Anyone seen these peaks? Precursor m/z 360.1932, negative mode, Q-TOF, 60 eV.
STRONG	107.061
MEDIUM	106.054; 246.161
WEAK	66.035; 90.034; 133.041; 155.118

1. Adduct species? [M-H]-
2. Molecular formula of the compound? C19H27N3O4
3. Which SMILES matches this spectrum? CC(C)(C(=O)O)C(=O)Nc1cccc(NC(=O)CN2CCCCCC2)c1
4. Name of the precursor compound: 2-({3-[2-(azepan-1-yl)acetamido]phenyl}carbamoyl)-2,2-dimethylacetic acid
